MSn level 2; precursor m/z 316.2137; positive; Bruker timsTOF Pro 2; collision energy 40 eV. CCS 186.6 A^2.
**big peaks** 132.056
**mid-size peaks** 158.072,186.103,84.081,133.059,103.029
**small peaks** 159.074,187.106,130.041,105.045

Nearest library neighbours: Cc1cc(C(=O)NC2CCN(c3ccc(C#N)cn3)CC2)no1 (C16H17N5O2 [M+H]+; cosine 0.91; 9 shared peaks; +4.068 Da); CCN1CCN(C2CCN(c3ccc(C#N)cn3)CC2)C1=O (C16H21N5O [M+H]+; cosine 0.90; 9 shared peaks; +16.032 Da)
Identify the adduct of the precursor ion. [M+H]+
Candidate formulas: C9H27ClFN9 (+0.7 ppm), C17H25N5O (+1.6 ppm), C15H30N3O2P (-3.6 ppm), C12H25F4N5 (+5.8 ppm); 10 CHNOPSFCl formulas within 10 ppm
Assigned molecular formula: C17H25N5O
Peak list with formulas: 186.103 C11H12N3+; 158.072 C9H8N3+; 132.056 C7H6N3+; 103.029 C6H3N2+; 84.081 C5H10N+
Any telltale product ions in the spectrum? 84.081 = tetrahydropyridinium (piperidine type)
Sum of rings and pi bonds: 8
Candidate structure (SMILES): O=C(CN(C)C1CCN(c2ccc(C#N)cn2)CC1)NC(C)C
